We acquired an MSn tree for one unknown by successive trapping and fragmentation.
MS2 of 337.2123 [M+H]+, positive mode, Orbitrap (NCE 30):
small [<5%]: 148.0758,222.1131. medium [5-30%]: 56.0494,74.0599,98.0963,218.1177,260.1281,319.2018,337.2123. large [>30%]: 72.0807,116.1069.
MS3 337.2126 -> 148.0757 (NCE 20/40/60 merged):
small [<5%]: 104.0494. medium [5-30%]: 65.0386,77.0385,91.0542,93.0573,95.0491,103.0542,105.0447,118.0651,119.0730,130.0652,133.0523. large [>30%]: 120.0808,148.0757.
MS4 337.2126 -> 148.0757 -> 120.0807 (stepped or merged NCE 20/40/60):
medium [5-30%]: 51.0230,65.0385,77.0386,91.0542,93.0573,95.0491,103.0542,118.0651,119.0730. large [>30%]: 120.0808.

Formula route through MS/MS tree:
C18H29N2O4+ -(C9H19NO3)-> C9H10NO+ -(CO)-> C8H10N+
FORMULA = C18H28N2O4
CLASS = Organic oxygen compounds > Organooxygen compounds > Carbonyl compounds
NAME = acebutolol
SMILES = CCCC(=O)Nc1ccc(OCC(O)CNC(C)C)c(C(C)=O)c1
